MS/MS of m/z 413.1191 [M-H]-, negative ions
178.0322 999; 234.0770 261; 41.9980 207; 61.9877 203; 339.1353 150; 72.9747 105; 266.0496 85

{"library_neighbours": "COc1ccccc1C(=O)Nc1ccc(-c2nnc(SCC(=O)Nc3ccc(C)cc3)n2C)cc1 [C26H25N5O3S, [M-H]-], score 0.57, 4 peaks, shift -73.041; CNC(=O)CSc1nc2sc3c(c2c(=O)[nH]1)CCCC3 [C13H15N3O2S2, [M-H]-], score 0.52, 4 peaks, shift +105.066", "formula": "C22H18N6OS", "fragments": "266.0496 C13H8N5S-, 72.9747 C2HOS-, 41.9980 CNO-", "smiles": "O=C(CSc1nnc2c3cc(-c4ccccc4)nn3ccn12)NCc1ccccc1", "name": "N-BENZYL-2-[(9-PHENYLPYRAZOLO[1,5-A][1,2,4]TRIAZOLO[3,4-C]PYRAZIN-3-YL)SULFANYL]ACETAMIDE", "instrument": "Orbitrap ID-X", "collision_energy": "merged NCE 15/20/60"}
